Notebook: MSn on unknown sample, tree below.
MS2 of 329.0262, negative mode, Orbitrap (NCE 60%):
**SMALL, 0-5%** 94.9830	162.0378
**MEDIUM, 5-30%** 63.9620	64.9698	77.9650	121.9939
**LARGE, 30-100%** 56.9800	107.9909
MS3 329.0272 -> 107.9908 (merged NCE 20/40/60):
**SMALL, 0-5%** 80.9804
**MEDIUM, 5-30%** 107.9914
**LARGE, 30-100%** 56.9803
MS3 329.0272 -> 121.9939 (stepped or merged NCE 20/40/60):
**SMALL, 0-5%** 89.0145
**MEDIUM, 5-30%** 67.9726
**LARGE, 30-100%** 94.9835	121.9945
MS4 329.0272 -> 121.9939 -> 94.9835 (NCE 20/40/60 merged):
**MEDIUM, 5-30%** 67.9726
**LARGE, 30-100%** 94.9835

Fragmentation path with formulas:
C12H13N2O5S2- -(C7H11NO5S)-> C5H2NS-
{"adduct": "[M-H]-", "formula": "C12H14N2O5S2", "smiles": "COC1(C(=O)O)CCN(S(=O)(=O)c2ccc(C#N)s2)CC1"}
